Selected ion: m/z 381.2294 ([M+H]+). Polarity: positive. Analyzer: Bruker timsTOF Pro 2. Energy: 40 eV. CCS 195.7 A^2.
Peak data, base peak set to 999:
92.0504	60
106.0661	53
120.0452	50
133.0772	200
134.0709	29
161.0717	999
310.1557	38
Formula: C22H28N4O2
Groups: amide, methoxy, tertiary amine, benzene ring, pyrrolidine, pyrimidine
Smiles: COc1ccccc1C(CNC(=O)c1cnc(C)nc1C1CC1)N1CCCC1
